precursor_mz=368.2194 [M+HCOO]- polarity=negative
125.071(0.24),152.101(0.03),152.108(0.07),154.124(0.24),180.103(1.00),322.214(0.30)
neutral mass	323.2209
formula	C17H29N3O3
smiles	CC(=O)N1CCC(NC(=O)NC2(CO)CC3CCC2CC3)CC1
instrument	Bruker timsTOF Pro 2
collision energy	40 eV
ccs	192.7
